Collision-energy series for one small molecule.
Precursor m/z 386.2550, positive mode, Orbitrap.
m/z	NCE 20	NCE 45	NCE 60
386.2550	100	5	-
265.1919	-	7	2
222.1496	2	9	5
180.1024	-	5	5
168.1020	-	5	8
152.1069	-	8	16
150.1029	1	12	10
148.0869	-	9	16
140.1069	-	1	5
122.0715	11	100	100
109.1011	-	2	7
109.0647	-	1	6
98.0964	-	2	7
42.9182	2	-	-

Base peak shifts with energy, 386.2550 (C21H32N5O2+) first, then 122.0715 (C6H8N3+) at the top of the ramp.
How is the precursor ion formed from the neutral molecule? [M+H]+. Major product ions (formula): 152.1069 C9H14NO+; 150.1029 C8H12N3+; 148.0869 C8H10N3+; 122.0715 C6H8N3+. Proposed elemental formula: C21H31N5O2. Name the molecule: buspirone. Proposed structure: O=C1CC2(CCCC2)CC(=O)N1CCCCN1CCN(c2ncccn2)CC1.
